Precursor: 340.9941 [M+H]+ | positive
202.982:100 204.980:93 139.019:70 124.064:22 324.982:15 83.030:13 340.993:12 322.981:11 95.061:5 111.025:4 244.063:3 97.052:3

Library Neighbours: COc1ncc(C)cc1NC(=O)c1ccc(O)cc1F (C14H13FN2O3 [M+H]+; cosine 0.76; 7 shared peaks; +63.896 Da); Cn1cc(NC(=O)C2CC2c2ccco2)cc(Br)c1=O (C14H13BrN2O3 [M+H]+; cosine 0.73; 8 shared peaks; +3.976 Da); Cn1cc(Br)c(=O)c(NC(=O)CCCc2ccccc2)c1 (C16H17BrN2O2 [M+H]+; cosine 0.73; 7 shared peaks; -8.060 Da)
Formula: C13H10BrFN2O3
Groups: amide; phenol; benzene ring; pyridine; aryl fluoride; aryl bromide
Smiles: Cn1cc(Br)c(=O)c(NC(=O)c2ccc(O)cc2F)c1
Instrument: Bruker timsTOF Pro 2
Collision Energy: stepped 20/40/60 eV
Ccs: 164.8
